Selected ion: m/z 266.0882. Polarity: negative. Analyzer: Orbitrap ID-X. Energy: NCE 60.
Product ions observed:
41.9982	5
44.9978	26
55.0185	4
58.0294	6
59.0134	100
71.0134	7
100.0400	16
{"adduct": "[M+HCOO]-", "neutral_mass": "221.0899", "precursor_ion": "C9H16NO8-", "diagnostic_ions": "59.0134 = acetate or sugar cross-ring ion, 41.9982 = cyanate", "formula": "C8H15NO6", "rdbe": "2", "class": "Organic oxygen compounds > Organooxygen compounds > Carbohydrates and carbohydrate conjugates", "np_class": "Carbohydrates > Aminosugars and aminoglycosides > Aminosugars", "smiles": "OC1C(O)C(CO)OC(O)C1NC(C)=O"}
